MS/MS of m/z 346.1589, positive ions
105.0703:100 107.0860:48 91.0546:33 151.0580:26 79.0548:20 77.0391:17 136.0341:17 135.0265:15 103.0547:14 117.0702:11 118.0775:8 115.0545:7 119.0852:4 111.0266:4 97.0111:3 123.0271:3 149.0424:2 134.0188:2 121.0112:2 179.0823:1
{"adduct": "[M+H]+", "candidate_formulas": "C18H20F5N (+0.1 ppm), C18H23N3O2S (+1.5 ppm), C10H19N9O5 (+2.1 ppm), C9H24ClN7O5 (-3.2 ppm), C14H29ClFNO3S (-7.1 ppm); 58 CHNOPSFCl formulas within 10 ppm", "formula": "C18H23N3O2S", "precursor_ion": "C18H24N3O2S+", "fragments": "107.0860 C8H11+, 105.0703 C8H9+, 91.0546 C7H7+", "smiles": "CSc1cc(C)ccc1CNC(=O)c1c(C)nc(C(C)C)[nH]c1=O", "instrument": "Bruker timsTOF Pro 2", "collision_energy": "60 eV", "ccs": "189.6"}
